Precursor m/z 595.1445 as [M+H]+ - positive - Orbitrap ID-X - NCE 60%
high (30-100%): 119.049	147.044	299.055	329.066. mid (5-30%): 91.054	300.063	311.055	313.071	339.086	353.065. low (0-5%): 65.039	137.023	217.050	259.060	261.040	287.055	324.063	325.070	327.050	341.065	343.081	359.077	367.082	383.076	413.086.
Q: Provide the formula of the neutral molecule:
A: C30H26O13
Q: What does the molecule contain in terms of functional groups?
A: ester, phenol, alcohol, benzene ring
Q: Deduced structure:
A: O=C(C=Cc1ccc(O)cc1)OC1C(c2c(O)cc(O)c3c(=O)cc(-c4ccc(O)c(O)c4)oc23)OC(CO)C(O)C1O
Q: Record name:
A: Orientin-2''-O-p-trans-coumarate
